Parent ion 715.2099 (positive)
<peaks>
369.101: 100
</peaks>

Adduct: [2M+Na]+
Neutral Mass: 346.1100
Formula: C16H18N4O3S
Rdbe: 10
Instrument: Bruker timsTOF Pro 2
Collision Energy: 40 eV
Ccs: 256.4
